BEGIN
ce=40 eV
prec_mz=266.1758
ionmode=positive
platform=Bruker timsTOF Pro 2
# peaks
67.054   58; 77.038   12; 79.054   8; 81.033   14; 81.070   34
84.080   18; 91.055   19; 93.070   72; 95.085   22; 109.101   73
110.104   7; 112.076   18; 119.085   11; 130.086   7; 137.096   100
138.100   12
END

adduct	[M+H]+
formula	C15H23NO3
smiles	CC1CCC(=CC(=O)N2CCC(C)(C(=O)O)C2)CC1
name	3-methyl-1-[2-(4-methylcyclohexylidene)acetyl]pyrrolidine-3-carboxylic acid
